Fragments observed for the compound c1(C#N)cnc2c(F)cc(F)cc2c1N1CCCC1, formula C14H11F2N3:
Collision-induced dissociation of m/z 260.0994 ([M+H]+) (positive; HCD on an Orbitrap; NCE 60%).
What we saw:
55.0540 16
164.0303 8
171.0350 13
189.0456 8
191.0412 12
198.0458 75
204.0502 11
205.0569 6
206.0520 18
217.0449 8
218.0523 100
232.0680 5
